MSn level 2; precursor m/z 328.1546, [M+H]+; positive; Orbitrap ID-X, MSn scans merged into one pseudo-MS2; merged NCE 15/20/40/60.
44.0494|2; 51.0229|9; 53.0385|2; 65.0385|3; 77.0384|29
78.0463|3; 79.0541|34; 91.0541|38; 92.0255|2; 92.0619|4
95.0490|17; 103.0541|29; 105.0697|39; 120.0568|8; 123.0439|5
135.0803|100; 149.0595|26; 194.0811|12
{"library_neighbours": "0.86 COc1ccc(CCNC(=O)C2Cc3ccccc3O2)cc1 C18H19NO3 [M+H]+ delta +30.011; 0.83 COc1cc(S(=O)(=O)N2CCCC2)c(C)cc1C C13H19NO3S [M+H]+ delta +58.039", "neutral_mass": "327.1471", "candidate_formulas": "C19H21NO4 (+0.8 ppm), C12H27ClN3O3P (-1.6 ppm), C13H22N5O3P (+4.0 ppm); 19 CHNOPSFCl formulas within 5 ppm", "formula": "C19H21NO4", "precursor_ion": "C19H22NO4+", "smiles": "C(C)(NC(=O)Cc1ccc2c(c1)OCCO2)c1ccc(OC)cc1"}
